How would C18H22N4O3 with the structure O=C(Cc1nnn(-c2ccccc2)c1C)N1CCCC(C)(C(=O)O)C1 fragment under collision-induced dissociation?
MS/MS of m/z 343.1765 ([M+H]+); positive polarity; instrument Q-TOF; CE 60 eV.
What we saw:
intense [> 30 %]: [144.0811, 98.0966 [C6H12N+], 143.0741]
moderate [5–30 %]: [77.0387 [C6H5+], 128.0500 [C9H6N+], 115.0546, 130.0654 [C9H8N+], 127.0548, 103.0547, 117.0706, 118.0650 [C8H8N+], 96.0810 [C6H10N+]]
Collision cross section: 183.4
